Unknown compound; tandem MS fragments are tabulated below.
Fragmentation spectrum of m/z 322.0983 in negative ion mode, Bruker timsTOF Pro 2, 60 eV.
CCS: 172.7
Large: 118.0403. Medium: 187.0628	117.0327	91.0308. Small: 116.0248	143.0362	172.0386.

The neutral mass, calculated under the [M-H]- assumption, is 322.0983 + 1.0073 = 323.1056 Da.
Elemental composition C13H17N5O3S (+1.1 ppm, RDBE 8), picked from 54 formulas within 10 ppm.
Which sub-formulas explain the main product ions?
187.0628 C9H7N4O-, loss of C4H9NO2S
118.0403 C6H4N3-, loss of C7H12N2O3S
Fragmentation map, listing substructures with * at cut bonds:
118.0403 *c1ccc2nc[nH]c2n1
Answer: C13H17N5O3S, CS(=O)(=O)N1CCCC(NC(=O)c2ccc3nc[nH]c3n2)C1
